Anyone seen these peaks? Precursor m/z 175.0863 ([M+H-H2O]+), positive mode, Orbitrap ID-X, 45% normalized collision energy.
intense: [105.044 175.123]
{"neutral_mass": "192.0899", "formula": "C10H12N2O2", "fragments": "105.044 C6H5N2+", "smiles": "Nc1nc2c(cc1C(=O)O)CCCC2", "name": "2-amino-5,6,7,8-tetrahydroquinoline-3-carboxylic acid"}
